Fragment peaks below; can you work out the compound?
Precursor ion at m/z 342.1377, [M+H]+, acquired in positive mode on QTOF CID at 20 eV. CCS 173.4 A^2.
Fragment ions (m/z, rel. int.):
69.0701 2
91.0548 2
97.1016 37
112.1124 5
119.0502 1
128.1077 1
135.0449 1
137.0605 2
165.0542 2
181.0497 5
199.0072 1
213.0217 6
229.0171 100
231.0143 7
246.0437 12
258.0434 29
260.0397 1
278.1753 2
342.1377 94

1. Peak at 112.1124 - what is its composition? C7H14N+
2. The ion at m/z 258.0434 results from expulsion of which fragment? C6H12
3. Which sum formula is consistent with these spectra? C16H23NO5S
4. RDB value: 6
5. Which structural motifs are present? carboxylic acid; methoxy; sulfonamide; benzene ring; pyrrolidine
6. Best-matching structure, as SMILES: COc1ccc(CC(=O)O)cc1S(=O)(=O)N1CCCC1C(C)C
